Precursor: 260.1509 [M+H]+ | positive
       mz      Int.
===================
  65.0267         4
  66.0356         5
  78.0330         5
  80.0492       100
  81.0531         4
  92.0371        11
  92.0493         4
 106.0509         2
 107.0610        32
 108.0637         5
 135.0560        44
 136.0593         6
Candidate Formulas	C13H17N5O (+1.2 ppm), C12H22ClN3O (-5.9 ppm), C8H17F4N5 (+6.2 ppm), C12H21NO5 (+6.4 ppm); 8 CHNOPSFCl formulas within 10 ppm
Formula	C13H17N5O
Fragments	135.0560 C7H7N2O+, 107.0610 C6H7N2+, 80.0492 C5H6N+
Rdbe	8
Smiles	CNc1ccc(C(=O)NC(C)Cn2cccn2)cn1
Instrument	Bruker timsTOF Pro 2
Collision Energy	60 eV
Ccs	160.1
